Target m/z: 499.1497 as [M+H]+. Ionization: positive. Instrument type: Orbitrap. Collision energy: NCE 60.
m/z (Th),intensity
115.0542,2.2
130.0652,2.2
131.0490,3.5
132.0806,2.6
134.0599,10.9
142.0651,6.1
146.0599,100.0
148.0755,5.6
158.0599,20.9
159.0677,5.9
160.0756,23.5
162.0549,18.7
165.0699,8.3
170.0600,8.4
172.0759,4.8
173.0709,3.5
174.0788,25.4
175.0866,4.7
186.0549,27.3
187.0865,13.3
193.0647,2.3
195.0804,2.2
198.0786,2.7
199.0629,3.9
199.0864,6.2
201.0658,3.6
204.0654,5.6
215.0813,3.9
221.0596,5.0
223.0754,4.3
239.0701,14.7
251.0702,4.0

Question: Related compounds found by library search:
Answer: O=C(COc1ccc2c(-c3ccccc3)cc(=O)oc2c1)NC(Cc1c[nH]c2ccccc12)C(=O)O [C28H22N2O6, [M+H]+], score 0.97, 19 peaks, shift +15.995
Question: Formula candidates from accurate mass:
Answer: C28H22N2O7 (-0.6 ppm), C18H26ClF3N6O3S (-0.7 ppm), C13H32ClN6O8PS (-0.9 ppm), C23H25F3N2O5S (-2.4 ppm), C24H23F5N2O2S (+4.8 ppm); 221 CHNOPSFCl formulas within 5 ppm
Question: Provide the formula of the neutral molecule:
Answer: C28H22N2O7
Question: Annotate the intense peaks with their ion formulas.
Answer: 186.0549 C11H8NO2+; 174.0788 C10H10N2O+; 146.0599 C9H8NO+
Question: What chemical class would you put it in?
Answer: Phenylpropanoids and polyketides > Neoflavonoids > Neoflavones
Question: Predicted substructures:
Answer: carboxylic acid, amide, phenol, benzene ring, indole
Question: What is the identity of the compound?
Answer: EiM07-29406
Question: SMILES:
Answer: O=C(COc1ccc2c(-c3ccccc3)cc(=O)oc2c1)NC(Cc1c[nH]c2ccc(O)cc12)C(=O)O
